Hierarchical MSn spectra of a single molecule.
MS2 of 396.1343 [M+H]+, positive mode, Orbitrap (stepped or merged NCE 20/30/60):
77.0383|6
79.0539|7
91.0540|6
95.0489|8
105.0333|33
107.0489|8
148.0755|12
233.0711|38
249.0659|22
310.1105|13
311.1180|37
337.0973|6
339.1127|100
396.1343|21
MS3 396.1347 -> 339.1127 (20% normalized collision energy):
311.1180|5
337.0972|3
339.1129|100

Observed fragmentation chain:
C24H18N3O3+ -(C2H3NO)-> C22H15N2O2+
Formula	C24H17N3O3
Name	(2S,3S)-6'-methyl-3-phenylspiro[oxirane-2,7'-quinazolino[3,2-a][1,4]benzodiazepine]-5',13'-dione
Smiles	CN1C(=O)c2ccccc2-n2c(nc3ccccc3c2=O)C12OC2c1ccccc1
